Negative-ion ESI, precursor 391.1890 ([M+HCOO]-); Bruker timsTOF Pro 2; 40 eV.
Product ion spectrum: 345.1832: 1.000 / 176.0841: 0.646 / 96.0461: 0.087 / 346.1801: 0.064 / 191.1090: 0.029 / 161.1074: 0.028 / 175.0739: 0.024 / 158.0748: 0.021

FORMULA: C19H26N2O4
SMILES: COc1ccc(C2(CNC(=O)C3CCC(=O)NC3)CCOCC2)cc1
